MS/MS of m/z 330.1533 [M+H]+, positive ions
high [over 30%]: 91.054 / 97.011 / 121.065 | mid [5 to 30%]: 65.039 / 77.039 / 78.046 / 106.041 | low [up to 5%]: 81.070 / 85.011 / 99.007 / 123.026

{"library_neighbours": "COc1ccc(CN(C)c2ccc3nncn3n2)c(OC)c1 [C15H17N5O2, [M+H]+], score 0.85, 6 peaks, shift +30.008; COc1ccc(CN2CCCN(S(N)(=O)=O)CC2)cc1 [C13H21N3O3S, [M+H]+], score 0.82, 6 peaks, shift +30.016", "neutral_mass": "329.1449", "formula": "C19H23NO2S", "precursor_ion": "C19H24NO2S+", "diagnostic_ions": "91.054 = benzyl/tropylium; 77.039 = phenyl", "smiles": "c1csc(C2(C(=O)NCc3cccc(OC)c3)CCCCC2)c1", "name": "N-[(3-methoxyphenyl)methyl]-1-(thiophen-2-yl)cyclohexane-1-carboxamide", "instrument": "Bruker timsTOF Pro 2", "collision_energy": "60 eV", "ccs": "180.1"}
